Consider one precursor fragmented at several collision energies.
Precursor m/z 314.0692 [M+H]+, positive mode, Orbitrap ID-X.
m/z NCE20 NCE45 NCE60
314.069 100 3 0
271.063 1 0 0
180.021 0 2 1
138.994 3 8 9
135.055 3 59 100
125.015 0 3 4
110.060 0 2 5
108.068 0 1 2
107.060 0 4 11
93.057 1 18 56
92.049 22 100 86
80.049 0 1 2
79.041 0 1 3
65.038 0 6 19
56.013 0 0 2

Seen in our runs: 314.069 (C16H13ClN3O2+) tops the low-energy scan, 135.055 (C7H7N2O+) tops the high-energy scan.
{"formula": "C16H12ClN3O2", "smiles": "O=C(NCc1cccnc1)c1cc(-c2ccccc2Cl)on1", "name": "5-(2-chlorophenyl)-N-(pyridin-3-ylmethyl)-1,2-oxazole-3-carboxamide"}
